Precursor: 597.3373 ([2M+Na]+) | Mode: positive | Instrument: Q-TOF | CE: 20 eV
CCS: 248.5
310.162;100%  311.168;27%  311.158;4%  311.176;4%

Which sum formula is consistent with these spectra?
C15H21N5O
Best-matching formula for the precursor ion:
C30H42N10NaO2+
